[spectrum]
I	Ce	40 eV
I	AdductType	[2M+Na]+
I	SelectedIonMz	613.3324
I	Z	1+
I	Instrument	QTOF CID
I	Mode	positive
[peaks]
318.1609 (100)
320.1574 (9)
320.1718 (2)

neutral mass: 295.1718
formula: C15H25N3OS
precursor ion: C30H50N6NaO2S2+
